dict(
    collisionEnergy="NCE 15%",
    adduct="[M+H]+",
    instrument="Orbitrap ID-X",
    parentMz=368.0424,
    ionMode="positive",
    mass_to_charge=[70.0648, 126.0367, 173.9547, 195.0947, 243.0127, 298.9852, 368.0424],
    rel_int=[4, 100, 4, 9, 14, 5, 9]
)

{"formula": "C15H18BrN3OS", "precursor_ion": "C15H19BrN3OS+", "groups": "tertiary amine; pyridine; pyrrolidine; thiazole; aryl bromide", "smiles": "Cc1nc(C)c(CN2CCC(Oc3ccncc3Br)C2)s1", "name": "3-bromo-4-({1-[(2,4-dimethyl-1,3-thiazol-5-yl)methyl]pyrrolidin-3-yl}oxy)pyridine"}
